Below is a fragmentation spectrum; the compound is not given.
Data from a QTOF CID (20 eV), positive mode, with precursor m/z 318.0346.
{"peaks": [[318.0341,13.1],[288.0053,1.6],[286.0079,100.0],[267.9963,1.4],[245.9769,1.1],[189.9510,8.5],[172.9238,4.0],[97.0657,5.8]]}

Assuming [M+H]+, what neutral mass results? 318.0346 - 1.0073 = 317.0273 Da.
Elemental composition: C12H16BrNO4, +3.3 ppm, RDBE 5.
The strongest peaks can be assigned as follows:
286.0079 C11H13BrNO3+, loss of methanol (CH4O)
189.9510 C5H5BrNO2+, loss of C7H12O2
172.9238 C5H2BrO2+, loss of C7H15NO2
97.0657 C6H9O+, loss of C6H8BrNO3
This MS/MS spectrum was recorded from COCC(NC(=O)c1occc1Br)C1CCCO1, which has the formula C12H16BrNO4.
